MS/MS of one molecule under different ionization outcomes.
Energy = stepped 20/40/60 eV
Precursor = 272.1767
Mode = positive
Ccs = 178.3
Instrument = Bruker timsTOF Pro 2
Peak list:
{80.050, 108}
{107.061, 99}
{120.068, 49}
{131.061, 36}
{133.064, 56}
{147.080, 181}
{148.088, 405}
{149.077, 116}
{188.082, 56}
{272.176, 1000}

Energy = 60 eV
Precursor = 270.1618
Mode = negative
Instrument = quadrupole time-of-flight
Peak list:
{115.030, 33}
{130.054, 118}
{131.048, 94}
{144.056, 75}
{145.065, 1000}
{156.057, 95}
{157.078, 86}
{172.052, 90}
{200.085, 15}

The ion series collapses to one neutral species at 271.1694 from 272.1767 as [M+H]+; 271.1691 from 270.1618 as [M-H]-.
- What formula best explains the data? C16H21N3O
- Dominant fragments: from the [M+H]+ precursor, 188.082 C10H10N3O+, 148.088 C8H10N3+, 131.061 C8H7N2+, 80.050 C5H6N+
- SMILES: Cc1nc2cc(NC(=O)CCC3CCCC3)ccc2[nH]1
